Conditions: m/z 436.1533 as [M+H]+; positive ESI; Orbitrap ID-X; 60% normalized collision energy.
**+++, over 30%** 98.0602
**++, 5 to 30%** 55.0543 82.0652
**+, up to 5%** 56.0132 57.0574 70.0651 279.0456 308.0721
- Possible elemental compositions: C20H25N3O6S (-0.9 ppm), C13H19F6N7O3 (+1.5 ppm), C12H27ClFN7O5S (-1.5 ppm), C11H25ClF2N9O3P (-3.3 ppm), C17H26FN3O7S (-3.5 ppm); 95 CHNOPSFCl formulas within 5 ppm
- MolecularFormula: C20H25N3O6S
- Assigned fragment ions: 98.0602 C5H8NO+; 82.0652 C5H8N+; 70.0651 C4H8N+; 55.0543 C4H7+
- Molecular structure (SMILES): CCOC(=O)C1CCN(S(=O)(=O)c2ccc3onc(C(=O)N4CCCC4)c3c2)CC1
- Title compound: ETHYL 1-{[3-(PYRROLIDINE-1-CARBONYL)-1,2-BENZOXAZOL-5-YL]SULFONYL}PIPERIDINE-4-CARBOXYLATE
